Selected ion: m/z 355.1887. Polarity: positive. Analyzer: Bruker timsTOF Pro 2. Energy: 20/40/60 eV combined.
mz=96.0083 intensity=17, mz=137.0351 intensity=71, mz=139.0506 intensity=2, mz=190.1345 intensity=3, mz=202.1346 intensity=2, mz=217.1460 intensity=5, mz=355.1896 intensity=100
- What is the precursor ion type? [M+H]+
- Mass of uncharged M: 354.1804
- What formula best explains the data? C18H22N6O2
- Resolved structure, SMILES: COc1ncc(C(=O)N2CC(c3nc(C4CC4)n[nH]3)C(C3CC3)C2)cn1
